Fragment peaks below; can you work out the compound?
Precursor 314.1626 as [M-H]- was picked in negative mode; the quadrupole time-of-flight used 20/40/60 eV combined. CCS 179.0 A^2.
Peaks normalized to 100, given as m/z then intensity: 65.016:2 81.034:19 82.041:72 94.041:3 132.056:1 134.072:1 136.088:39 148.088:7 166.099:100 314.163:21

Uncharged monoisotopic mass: 315.1695. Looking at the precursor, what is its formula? C16H20N5O2-. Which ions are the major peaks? 166.099 C8H12N3O-, 136.088 C7H10N3-, 82.041 C3H4N3-. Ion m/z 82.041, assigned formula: C3H4N3-. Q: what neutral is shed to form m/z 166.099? C8H8N2O. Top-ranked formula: C16H21N5O2. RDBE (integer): 9. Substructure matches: urea, pyridine, pyrazole. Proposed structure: CC(NC(=O)Nc1ccnn1CC1CCOC1)c1cccnc1. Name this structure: 3-{1-[(oxolan-3-yl)methyl]-1H-pyrazol-5-yl}-1-[1-(pyridin-3-yl)ethyl]urea.
